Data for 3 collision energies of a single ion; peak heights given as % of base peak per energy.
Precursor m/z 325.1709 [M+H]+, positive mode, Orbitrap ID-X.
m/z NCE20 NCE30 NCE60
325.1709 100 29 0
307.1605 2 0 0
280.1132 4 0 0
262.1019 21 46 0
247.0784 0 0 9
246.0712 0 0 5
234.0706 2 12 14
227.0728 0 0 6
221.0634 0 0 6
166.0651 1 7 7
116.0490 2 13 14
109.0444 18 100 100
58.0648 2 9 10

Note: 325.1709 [C20H22FN2O+] is the top peak at low CE, replaced by 109.0444 [C7H6F+] once the energy is high.
Which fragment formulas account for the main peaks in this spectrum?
262.1019 C18H13FN+, 234.0706 C16H9FN+, 116.0490 C8H6N+, 109.0444 C7H6F+, 58.0648 C3H8N+
From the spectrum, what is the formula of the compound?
C20H21FN2O
What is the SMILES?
c1(C2(CCCN(C)C)OCc3cc(C#N)ccc32)ccc(F)cc1
Record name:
Escitalopram
